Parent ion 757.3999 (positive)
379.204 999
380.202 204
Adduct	[2M+H]+
Formula	C20H27FN2O4
Precursor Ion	C40H55F2N4O8+
Instrument	Bruker timsTOF Pro 2
Collision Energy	20 eV
Ccs	265.5
